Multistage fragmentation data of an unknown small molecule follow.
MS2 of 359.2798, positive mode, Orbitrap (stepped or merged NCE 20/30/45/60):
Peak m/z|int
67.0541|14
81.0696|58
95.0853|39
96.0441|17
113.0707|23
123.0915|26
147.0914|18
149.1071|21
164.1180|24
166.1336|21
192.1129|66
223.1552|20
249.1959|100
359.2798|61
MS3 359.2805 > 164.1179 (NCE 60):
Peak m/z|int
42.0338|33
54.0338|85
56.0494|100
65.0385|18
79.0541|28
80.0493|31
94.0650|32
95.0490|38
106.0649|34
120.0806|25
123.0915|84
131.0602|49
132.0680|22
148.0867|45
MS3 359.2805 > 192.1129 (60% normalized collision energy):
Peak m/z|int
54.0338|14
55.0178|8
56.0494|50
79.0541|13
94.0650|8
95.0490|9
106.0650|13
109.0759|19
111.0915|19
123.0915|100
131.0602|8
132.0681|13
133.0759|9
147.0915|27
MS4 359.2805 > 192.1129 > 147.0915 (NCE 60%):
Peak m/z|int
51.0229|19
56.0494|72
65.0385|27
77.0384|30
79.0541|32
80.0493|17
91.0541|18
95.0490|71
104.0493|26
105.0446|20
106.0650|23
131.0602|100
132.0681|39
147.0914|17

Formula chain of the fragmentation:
C21H35N4O+ -(C12H21NO)-> C9H14N3+
C21H35N4O+ -(C11H21N)-> C10H14N3O+ -(CH3NO)-> C9H11N2+
adduct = [M+H]+
formula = C21H34N4O
smiles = C1(=O)CC(NC2CCC3(CCCC3)CC2)C(c2c(C)nn(C)c2C)N1C
